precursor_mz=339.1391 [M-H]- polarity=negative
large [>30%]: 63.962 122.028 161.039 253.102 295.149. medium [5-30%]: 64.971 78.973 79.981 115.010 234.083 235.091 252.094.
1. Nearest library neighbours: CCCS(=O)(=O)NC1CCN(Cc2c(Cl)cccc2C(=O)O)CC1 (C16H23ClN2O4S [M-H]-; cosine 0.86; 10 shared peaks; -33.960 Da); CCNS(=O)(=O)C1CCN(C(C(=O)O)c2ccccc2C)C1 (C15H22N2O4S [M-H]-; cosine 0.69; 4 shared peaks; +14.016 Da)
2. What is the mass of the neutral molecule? 340.1457
3. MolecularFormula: C16H24N2O4S
4. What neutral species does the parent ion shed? CO2 (carbon dioxide) to 295.149
5. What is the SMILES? CCCS(=O)(=O)NC1CCN(Cc2ccccc2C(=O)O)CC1
6. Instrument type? Bruker timsTOF Pro 2
7. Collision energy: 40 eV
8. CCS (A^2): 175.6
